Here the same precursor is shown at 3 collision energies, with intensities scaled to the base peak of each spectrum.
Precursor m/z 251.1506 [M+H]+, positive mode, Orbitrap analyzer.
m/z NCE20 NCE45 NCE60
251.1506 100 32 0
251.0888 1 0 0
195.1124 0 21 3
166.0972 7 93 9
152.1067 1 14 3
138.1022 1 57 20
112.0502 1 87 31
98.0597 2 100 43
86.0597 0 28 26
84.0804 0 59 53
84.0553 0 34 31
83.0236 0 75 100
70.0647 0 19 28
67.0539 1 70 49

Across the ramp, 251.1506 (C12H19N4O2+) is the base peak at the low end and 83.0236 (C3H3N2O+) at the high end.
{"fragments": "166.0972 C8H12N3O+; 152.1067 C9H14NO+; 138.1022 C7H12N3+; 112.0502 C4H6N3O+; 98.0597 C5H8NO+; 86.0597 C4H8NO+; 84.0804 C5H10N+; 84.0553 C3H6N3+", "formula": "C12H18N4O2", "smiles": "Cc1nnc(N2CCCC(N3CCCC3=O)C2)o1"}
